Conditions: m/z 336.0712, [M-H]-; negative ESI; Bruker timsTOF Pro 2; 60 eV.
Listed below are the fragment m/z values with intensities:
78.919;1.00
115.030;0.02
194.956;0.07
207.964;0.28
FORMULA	C15H20BrN3O
SMILES	CC(O)CC1CCCN1Cc1nc2cc(Br)ccc2[nH]1
NAME	1-{1-[(5-bromo-1H-1,3-benzodiazol-2-yl)methyl]pyrrolidin-2-yl}propan-2-ol
